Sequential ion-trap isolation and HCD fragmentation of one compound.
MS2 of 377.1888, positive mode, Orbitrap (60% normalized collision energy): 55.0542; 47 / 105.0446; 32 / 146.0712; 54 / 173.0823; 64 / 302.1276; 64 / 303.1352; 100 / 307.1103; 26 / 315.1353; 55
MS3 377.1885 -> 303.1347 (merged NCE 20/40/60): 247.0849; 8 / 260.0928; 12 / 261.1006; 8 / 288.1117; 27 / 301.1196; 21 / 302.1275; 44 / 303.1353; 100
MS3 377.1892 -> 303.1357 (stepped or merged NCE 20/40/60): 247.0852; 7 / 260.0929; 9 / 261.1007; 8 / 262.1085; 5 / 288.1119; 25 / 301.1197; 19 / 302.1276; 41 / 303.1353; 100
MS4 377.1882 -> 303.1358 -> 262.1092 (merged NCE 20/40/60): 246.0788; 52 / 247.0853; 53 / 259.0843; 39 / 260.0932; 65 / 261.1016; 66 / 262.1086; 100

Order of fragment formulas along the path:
C21H22FN6+ -(C4H7F)-> C17H15N6+ -(C2H3N)-> C15H12N5+
Name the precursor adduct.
[M+H]+
Give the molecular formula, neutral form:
C21H21FN6
Can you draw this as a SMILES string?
Cc1c(F)c(Nc2ccc(-c3cn(C)cn3)cn2)cc2c1ncn2CC1CC1
